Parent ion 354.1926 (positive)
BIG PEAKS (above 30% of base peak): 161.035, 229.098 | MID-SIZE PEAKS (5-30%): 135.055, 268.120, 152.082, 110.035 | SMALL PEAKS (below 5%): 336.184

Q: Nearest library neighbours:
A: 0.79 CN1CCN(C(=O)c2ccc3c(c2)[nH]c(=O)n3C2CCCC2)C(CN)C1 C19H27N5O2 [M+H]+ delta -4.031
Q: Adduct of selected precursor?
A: [M+H]+
Q: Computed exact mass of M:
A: 353.1852
Q: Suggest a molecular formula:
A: C19H23N5O2
Q: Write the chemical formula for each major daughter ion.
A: 268.120 C14H14N5O+, 229.098 C13H13N2O2+, 161.035 C8H5N2O2+, 152.082 C7H10N3O+, 135.055 C7H7N2O+
Q: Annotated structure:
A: CC(C)c1cc(NC(=O)c2ccc3c(c2)[nH]c(=O)n3C2CCCC2)n[nH]1
Q: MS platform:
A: Orbitrap ID-X
Q: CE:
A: NCE 45%
